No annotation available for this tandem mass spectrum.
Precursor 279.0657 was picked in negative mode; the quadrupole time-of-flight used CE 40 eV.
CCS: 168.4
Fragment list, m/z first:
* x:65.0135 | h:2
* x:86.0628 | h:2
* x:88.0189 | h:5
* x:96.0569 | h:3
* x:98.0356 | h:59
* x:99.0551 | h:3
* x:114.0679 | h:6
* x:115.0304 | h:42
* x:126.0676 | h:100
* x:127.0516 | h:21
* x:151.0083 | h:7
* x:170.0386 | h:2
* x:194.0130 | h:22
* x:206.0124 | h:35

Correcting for [M-H]-, the parent compound comes out at 279.0657 + 1.0073 = 280.0730 Da.
Accurate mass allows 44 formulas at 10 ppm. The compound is C12H13ClN4O2 (+1.0 ppm, 8 rings plus double bonds).
Diagnostic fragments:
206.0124 C9H5ClN3O-, loss of C3H7NO
194.0130 C8H5ClN3O-, loss of C4H7NO
151.0083 C7H4ClN2-, loss of C5H8N2O2
115.0304 C7H3N2-, loss of C5H9ClN2O2
99.0551 C4H7N2O-, loss of C8H5ClN2O
98.0356 C3H4N3O-, loss of C9H8ClNO
Substructure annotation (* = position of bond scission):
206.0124 *CNc1nc(-c2cccc(Cl)c2)no1
194.0130 *Nc1nc(-c2cccc(Cl)c2)no1
99.0551 *NCC(=O)NCC
98.0356 *CNc1nc(*)no1
Final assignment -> 2-{[3-(3-chlorophenyl)-1,2,4-oxadiazol-5-yl]amino}-N-ethylacetamide, C12H13ClN4O2, CCNC(=O)CNc1nc(-c2cccc(Cl)c2)no1
